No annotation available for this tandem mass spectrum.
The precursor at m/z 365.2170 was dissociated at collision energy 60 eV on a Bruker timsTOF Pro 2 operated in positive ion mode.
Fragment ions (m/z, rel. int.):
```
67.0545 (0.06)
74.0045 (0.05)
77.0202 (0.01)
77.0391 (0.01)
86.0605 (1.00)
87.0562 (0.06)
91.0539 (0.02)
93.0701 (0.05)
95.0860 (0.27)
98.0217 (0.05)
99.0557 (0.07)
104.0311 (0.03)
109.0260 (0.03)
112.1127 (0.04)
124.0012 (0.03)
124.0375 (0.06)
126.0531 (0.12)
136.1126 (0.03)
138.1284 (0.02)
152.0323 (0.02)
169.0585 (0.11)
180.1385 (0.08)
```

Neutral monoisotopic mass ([M+H]+): 365.2170 - 1.0073 = 364.2097 Da
Accurate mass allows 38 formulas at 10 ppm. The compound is C16H27F3N4O2 (+3.1 ppm, 4 rings plus double bonds).
Explaining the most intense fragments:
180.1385 C11H18NO+, loss of C5H10F3N3O
169.0585 C5H8F3N2O+, loss of C11H20N2O
126.0531 C4H7F3N+, loss of C12H21N3O2
124.0375 C4H5F3N+, loss of C12H23N3O2
99.0557 C4H7N2O+, loss of C12H21F3N2O
95.0860 C7H11+, loss of C9H17F3N4O2
86.0605 C4H8NO+, loss of C12H20F3N3O
Give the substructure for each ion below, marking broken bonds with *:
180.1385 *CCN(C(C)=O)C1(C*)CCCCC1
169.0585 *C(=O)NC(CCN)C(F)(F)F
126.0531 *C(CCN)C(F)(F)F
124.0375 *C(CCN)C(F)(F)F
The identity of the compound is CC(=O)N1CCN(C(=O)NC(CCN)C(F)(F)F)CC12CCCCC2, formula C16H27F3N4O2.
Why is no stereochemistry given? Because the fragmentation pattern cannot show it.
